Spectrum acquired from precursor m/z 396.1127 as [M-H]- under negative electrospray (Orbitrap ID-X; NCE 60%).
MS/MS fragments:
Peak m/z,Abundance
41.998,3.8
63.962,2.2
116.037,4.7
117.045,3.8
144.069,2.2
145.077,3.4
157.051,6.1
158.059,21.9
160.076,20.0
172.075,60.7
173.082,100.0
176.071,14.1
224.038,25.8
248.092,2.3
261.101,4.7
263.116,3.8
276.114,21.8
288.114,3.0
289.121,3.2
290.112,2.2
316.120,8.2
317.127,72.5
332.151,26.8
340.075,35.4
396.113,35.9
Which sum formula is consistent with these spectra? C19H19N5O3S
Inferred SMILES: Cn1cnnc1-c1ccc(NS(=O)(=O)c2ccc(N3CCCC3=O)cc2)cc1
Proper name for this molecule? N-[4-(4-methyl-4H-1,2,4-triazol-3-yl)phenyl]-4-(2-oxopyrrolidin-1-yl)benzenesulfonamide
